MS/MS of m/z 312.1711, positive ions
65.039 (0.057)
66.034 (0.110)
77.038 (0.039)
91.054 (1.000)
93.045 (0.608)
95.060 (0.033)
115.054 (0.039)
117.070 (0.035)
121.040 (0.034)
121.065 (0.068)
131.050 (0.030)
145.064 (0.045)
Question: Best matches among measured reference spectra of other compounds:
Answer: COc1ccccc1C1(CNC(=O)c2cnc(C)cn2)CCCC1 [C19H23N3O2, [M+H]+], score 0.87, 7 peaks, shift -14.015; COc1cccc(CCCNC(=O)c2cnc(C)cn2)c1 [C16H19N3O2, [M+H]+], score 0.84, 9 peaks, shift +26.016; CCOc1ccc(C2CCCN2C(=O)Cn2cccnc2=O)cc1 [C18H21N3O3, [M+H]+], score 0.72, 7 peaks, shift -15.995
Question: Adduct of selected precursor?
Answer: [M+H]+
Question: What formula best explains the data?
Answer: C18H21N3O2
Question: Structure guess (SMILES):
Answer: COc1ccccc1CC1CCCN1C(=O)c1cnc(C)cn1
Question: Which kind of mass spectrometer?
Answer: Bruker timsTOF Pro 2
Question: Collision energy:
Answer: 60 eV
Question: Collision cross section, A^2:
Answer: 169.9
